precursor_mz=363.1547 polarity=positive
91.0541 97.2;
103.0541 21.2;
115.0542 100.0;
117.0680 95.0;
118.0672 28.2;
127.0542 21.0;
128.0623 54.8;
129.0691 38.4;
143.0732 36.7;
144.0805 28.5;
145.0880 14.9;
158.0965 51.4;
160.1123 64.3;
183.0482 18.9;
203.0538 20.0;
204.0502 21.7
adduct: [M+H]+
formula: C17H17F3N6
fragments: 204.0502 C6H5F3N5+; 160.1123 C11H14N+; 158.0965 C11H12N+; 144.0805 C10H10N+; 118.0672 C8H8N+; 115.0542 C9H7+; 103.0541 C8H7+; 91.0541 C7H7+
diagnostic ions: 91.0541 = benzyl/tropylium
smiles: c1cccc(C2C(Nc3cc(C(F)(F)F)nc4ncnn34)CCN2C)c1
name: 1-methyl-2-phenyl-N-[5-(trifluoromethyl)-[1,2,4]triazolo[1,5-a]pyrimidin-7-yl]pyrrolidin-3-amine
instrument: Bruker timsTOF Pro 2
collision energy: 60 eV
ccs: 185.6
